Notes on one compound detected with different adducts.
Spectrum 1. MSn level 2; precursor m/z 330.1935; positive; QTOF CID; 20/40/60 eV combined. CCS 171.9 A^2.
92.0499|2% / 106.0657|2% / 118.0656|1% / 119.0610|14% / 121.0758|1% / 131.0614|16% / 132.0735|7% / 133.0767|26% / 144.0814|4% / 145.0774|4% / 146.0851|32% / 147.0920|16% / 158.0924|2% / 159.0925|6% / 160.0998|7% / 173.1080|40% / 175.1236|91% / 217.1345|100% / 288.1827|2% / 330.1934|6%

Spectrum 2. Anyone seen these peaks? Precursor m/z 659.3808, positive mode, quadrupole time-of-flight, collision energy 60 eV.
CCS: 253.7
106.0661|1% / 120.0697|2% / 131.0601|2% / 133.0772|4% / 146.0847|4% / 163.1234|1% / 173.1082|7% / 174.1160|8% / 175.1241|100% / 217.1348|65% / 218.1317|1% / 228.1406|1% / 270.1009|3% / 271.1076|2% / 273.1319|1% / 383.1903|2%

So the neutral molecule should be 329.1862 from 330.1935 as [M+H]+, 329.1868 from 659.3808 as [2M+H]+.
Which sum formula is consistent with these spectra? C17H23N5O2. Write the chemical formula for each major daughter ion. from the [2M+H]+ precursor, 217.1348 C13H17N2O+, 175.1241 C11H15N2+, 174.1160 C11H14N2+, 173.1082 C11H13N2+, 146.0847 C9H10N2+. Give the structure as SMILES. CC(=O)N1CC(C)CN(Cc2nc(N(C)C)no2)c2ccccc21.
